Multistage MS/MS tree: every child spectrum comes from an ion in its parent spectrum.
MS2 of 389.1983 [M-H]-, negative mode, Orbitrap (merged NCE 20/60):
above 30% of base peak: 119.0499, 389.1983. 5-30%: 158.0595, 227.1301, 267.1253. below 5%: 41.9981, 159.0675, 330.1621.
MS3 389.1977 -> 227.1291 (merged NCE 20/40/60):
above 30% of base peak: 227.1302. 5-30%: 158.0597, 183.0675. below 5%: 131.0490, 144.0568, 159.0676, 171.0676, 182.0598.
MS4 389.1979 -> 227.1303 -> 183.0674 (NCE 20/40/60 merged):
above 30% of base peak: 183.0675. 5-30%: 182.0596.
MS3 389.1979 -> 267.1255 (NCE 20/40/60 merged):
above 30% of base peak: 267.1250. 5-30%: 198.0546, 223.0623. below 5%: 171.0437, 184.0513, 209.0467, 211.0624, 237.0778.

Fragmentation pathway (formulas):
C23H25N4O2- -(C10H10O2)-> C13H15N4- -(C3H8)-> C10H7N4-
C23H25N4O2- -(C8H10O)-> C15H15N4O-
Determine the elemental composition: C23H26N4O2. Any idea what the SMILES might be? O=C(CCc1ccc(OC)cc1)Nc1ccc2ncnc(N3CCCCC3)c2c1. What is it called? 3-(4-METHOXYPHENYL)-N-[4-(PIPERIDIN-1-YL)QUINAZOLIN-6-YL]PROPANAMIDE.
